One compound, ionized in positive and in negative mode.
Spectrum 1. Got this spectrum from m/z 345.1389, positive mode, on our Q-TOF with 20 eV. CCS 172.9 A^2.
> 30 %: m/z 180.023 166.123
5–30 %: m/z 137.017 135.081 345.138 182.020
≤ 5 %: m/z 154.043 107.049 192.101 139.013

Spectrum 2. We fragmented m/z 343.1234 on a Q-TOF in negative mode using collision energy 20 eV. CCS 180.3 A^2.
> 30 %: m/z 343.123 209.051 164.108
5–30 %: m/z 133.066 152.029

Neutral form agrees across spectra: 344.1316 from 345.1389 as [M+H]+; 344.1307 from 343.1234 as [M-H]-.
{"formula": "C17H20N4O2S", "fragments": "from the [M-H]- precursor, 209.051 C8H9N4OS-; 164.108 C10H14NO-; 152.029 C6H6N3S-; 133.066 C9H9O-", "smiles": "CC(Cc1ccc(O)cc1)N(C)C(=O)NCc1cn2ccsc2n1"}
